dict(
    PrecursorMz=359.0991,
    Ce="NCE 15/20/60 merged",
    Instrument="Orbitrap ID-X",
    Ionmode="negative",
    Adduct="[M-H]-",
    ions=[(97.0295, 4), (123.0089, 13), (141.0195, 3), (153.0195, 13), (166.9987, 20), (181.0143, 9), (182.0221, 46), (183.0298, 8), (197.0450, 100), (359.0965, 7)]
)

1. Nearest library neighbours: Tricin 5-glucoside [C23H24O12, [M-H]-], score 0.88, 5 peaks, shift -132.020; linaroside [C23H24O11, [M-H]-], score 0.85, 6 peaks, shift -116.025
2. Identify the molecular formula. C15H20O10
3. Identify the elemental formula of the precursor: C15H19O10-
4. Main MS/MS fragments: 197.0450 C9H9O5-, 182.0221 C8H6O5-, 123.0089 C6H3O3-
5. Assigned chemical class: Tannins / Hydrolyzable tannins
6. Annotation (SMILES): C1(CO)OC(OC(=O)c2cc(O)c(OC)c(OC)c2)C(O)C(O)C1O
